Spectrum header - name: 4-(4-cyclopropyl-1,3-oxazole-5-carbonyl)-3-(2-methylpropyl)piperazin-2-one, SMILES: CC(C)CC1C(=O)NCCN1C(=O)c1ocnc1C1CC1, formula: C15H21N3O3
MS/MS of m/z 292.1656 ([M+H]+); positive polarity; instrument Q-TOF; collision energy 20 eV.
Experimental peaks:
136.040 6 C7H6NO2+
179.082 100 C9H11N2O2+
264.171 54 C14H22N3O2+
292.165 8 C15H22N3O3+
